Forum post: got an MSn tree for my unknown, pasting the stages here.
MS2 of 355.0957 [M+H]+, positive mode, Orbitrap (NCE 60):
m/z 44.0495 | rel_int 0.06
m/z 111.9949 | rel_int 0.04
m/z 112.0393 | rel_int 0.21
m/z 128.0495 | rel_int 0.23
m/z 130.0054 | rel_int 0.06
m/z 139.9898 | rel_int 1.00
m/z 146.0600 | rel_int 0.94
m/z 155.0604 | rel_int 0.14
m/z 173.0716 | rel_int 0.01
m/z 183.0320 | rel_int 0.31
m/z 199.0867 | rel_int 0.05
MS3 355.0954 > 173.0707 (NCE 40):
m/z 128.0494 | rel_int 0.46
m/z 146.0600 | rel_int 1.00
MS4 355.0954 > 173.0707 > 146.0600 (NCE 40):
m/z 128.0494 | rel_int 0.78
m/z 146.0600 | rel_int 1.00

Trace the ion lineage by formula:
C18H16ClN4O2+ -(C8H7ClN2O)-> C10H9N2O+ -(CHN)-> C9H8NO+
formula	C18H15ClN4O2
smiles	n1c(C(=O)NCCNC(=O)c2cccnc2Cl)ccc2ccccc12
